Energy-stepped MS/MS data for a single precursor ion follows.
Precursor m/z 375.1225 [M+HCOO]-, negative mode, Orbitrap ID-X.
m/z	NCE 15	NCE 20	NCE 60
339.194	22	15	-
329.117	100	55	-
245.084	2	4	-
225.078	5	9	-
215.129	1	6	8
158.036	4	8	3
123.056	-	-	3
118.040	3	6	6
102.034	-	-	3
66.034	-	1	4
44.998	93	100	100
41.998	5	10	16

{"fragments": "329.117 C15H14FN6O2-, 41.998 CNO-", "formula": "C15H15FN6O2", "smiles": "Cc1noc(C2CC(F)CN2C(=O)Cn2nnc3ccccc32)n1"}
